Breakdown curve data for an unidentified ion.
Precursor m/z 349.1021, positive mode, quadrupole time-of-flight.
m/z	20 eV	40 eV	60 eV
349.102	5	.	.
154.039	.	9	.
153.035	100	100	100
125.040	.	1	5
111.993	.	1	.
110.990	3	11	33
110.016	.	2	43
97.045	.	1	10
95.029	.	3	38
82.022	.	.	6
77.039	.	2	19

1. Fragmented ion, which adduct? [M+H]+
2. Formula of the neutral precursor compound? C17H17FN2O3S
3. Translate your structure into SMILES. COc1ccc(C(=O)N2CCN(C(=O)c3cccs3)CC2)c(F)c1
4. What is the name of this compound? 1-(2-fluoro-4-methoxybenzoyl)-4-(thiophene-2-carbonyl)piperazine
